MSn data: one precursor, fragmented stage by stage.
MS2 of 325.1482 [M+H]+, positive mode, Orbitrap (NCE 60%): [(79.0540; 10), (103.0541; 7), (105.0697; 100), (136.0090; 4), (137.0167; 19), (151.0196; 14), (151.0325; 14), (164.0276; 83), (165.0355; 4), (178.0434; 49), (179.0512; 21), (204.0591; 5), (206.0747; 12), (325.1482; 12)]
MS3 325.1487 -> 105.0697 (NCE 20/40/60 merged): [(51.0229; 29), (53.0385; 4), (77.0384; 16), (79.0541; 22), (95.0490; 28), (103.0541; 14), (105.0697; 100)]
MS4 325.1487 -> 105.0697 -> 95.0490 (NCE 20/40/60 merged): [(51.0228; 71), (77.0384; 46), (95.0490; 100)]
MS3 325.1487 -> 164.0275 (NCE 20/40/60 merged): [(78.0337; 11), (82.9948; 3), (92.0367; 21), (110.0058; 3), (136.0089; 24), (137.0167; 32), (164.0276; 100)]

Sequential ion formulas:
C18H21N4S+ -(C10H12N4S)-> C8H9+
C18H21N4S+ -(C11H15N)-> C7H6N3S+
1. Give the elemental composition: C18H20N4S
2. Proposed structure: c1ccc(CCN2CCN(c3nc4cnccc4s3)CC2)cc1
